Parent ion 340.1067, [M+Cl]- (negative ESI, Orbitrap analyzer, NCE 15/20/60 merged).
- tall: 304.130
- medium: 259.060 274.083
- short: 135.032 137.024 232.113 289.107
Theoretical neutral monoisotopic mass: 305.1376
Which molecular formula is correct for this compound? C15H19N3O4
What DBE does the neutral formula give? 8
Propose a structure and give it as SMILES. COc1cc(C(=O)Nc2cc(C)nn2C)cc(OC)c1OC
Annotated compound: N-(1,3-dimethyl-1H-pyrazol-5-yl)-3,4,5-trimethoxybenzamide
